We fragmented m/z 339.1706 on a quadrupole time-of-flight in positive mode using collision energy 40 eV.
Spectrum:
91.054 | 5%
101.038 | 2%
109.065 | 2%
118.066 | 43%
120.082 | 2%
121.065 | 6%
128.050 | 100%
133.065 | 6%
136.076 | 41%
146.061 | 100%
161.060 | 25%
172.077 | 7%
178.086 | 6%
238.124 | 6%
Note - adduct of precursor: [M+H]+
Proposed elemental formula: C20H22N2O3
What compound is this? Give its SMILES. COc1ccc(C(CC(=O)N2CCc3ccccc32)NC(C)=O)cc1
Molecule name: N-[3-(2,3-dihydro-1H-indol-1-yl)-1-(4-methoxyphenyl)-3-oxopropyl]acetamide
